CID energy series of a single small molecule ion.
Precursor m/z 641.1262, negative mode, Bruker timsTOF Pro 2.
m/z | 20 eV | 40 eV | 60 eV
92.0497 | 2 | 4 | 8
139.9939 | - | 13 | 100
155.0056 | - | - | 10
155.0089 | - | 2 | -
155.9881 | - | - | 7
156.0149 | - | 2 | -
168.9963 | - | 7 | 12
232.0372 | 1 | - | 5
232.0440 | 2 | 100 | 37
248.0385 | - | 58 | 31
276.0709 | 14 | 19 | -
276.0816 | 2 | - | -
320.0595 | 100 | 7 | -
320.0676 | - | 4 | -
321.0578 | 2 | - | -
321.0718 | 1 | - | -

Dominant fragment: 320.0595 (C15H14NO5S-) at low energy, 139.9939 (C6H4O2S-) at high energy.
1. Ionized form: [2M-H]-
2. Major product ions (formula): 320.0595 C15H14NO5S-; 276.0709 C14H14NO3S-; 248.0385 C12H10NO3S-; 232.0440 C12H10NO2S-; 168.9963 C7H5O3S-; 139.9939 C6H4O2S-
3. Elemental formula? C15H15NO5S
4. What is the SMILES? CCOc1ccc(S(=O)(=O)Nc2ccccc2)cc1C(=O)O
